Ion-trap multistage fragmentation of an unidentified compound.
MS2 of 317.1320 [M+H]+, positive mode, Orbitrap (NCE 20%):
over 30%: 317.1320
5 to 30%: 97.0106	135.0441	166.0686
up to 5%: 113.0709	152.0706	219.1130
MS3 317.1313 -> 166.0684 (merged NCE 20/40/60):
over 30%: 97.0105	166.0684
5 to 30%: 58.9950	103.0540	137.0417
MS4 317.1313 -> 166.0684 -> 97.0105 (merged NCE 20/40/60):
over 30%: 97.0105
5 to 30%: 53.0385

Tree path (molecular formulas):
C17H21N2O2S+ -(C8H9NO2)-> C9H12NS+ -(C4H7N)-> C5H5S+
Formula	C17H20N2O2S
Smiles	COc1ccc(C(=O)NC2CCN(Cc3ccsc3)C2)cc1
